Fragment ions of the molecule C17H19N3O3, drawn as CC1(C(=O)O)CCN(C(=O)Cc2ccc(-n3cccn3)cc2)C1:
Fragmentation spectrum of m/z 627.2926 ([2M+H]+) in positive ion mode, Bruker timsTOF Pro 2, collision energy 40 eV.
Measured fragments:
m/e:
314.1506 130.0870 84.0807 268.1440
INTENSITY:
999 88 35 23
assignment:
[C17H20N3O3+] [C6H12NO2+] [C5H10N+] [C16H18N3O+]
